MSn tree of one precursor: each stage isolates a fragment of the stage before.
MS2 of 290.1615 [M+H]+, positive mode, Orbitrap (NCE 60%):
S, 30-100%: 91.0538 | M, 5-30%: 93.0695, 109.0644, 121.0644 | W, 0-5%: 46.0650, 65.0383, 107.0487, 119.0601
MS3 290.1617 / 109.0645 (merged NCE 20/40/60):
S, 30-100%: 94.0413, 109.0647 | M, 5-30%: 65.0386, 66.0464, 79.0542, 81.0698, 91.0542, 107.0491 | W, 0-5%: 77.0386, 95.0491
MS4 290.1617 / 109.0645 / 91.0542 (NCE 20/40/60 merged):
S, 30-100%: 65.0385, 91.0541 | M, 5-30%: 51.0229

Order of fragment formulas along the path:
C14H20N5O2+, minus C7H11N5O gives C7H9O+, minus H2O gives C7H7+
Which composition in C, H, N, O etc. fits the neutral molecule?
C14H19N5O2
Tentative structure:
COc1ccccc1Cn1cc(CNC(=O)N(C)C)nn1
